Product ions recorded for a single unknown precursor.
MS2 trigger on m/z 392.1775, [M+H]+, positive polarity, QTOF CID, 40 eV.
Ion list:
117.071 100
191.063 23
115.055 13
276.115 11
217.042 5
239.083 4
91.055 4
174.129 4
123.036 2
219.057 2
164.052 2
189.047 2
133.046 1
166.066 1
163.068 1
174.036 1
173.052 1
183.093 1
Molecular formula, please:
C23H22FN3O2
Structural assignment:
CCCN(C(=O)c1ccc(=O)n(-c2ccc(F)cc2)n1)C1CCc2ccccc21
